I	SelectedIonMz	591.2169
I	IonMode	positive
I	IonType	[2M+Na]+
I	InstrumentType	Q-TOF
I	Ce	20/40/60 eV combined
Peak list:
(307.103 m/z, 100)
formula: C14H15F3N2O
